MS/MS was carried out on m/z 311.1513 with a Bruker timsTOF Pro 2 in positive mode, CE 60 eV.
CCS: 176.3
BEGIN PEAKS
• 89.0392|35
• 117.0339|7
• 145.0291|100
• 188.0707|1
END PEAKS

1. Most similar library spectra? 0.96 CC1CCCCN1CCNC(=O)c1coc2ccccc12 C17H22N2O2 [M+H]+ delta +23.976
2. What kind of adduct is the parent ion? [M+H]+
3. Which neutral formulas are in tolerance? C13H26O6S (-3.2 ppm), C17H18N4O2 (+3.4 ppm), C12H18F4N4O (+7.6 ppm); 32 CHNOPSFCl formulas within 10 ppm
4. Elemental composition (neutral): C17H18N4O2
5. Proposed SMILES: Cn1cc(C2CNCCN2C(=O)c2coc3ccccc23)cn1
